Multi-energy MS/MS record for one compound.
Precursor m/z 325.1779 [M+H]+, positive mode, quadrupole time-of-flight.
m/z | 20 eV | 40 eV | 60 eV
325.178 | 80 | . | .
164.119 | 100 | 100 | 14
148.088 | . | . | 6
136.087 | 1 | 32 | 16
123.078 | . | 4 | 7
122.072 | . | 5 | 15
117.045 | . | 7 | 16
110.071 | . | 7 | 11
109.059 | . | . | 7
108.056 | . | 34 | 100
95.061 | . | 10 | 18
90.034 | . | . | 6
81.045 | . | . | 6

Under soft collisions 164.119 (C9H14N3+) leads; under hard collisions 108.056 (C5H6N3+) leads.
Write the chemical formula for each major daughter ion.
164.119 C9H14N3+, 136.087 C7H10N3+, 122.072 C6H8N3+, 117.045 C7H5N2+, 110.071 C5H8N3+, 108.056 C5H6N3+, 95.061 C5H7N2+
Neutral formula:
C17H20N6O
Give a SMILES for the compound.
Cc1nc(C(=O)NC2CCCN(c3cnn(C)c3)C2)ccc1C#N
